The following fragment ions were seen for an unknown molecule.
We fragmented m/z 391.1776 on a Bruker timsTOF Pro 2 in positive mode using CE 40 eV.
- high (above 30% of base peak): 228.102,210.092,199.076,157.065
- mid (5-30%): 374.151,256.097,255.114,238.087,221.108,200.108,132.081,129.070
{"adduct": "[M+H]+", "neutral_mass": "390.1692", "formula": "C22H22N4O3", "smiles": "O=C(CC1CCC(=O)NC1=O)NCc1cccc(Cn2cnc3ccccc32)c1"}
